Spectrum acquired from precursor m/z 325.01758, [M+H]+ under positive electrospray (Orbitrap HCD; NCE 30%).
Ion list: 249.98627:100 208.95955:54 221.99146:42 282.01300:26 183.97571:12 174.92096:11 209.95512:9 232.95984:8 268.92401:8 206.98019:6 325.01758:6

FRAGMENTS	282.01300 C12H13BrNO2+, 249.98627 C11H9BrNO+, 221.99146 C10H9BrN+, 209.95512 C8H5BrNO+, 183.97571 C7H7BrN+
FORMULA	C13H13BrN2O3
RDBE	8
CLASS	Diazines / Pyrimidines and pyrimidine derivatives
SMILES	COC(=O)C1=C(C)NC(=O)NC1c1ccc(Br)cc1
